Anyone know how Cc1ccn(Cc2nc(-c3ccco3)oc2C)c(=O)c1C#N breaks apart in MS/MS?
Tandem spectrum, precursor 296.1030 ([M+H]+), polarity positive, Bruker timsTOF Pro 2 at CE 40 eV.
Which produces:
strong (30-100%): [94.0292 [C5H4NO+] / 162.0555 [C9H8NO2+]]
medium (5-30%): [69.0334 [C4H5O+]]
Collision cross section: 169.2
